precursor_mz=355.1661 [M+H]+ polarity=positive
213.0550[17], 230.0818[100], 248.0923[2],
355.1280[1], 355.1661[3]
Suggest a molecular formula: C20H22N2O4. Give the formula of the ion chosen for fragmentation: C20H23N2O4+. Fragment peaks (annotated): 230.0818 C13H12NO3+; 213.0550 C13H9O3+. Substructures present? amide; phenol; carbamate; benzene ring. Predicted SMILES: NC(=O)c1cccc(-c2cc(OC(=O)NC3CCCCC3)ccc2O)c1. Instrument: Orbitrap ID-X. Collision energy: 15% (normalized).
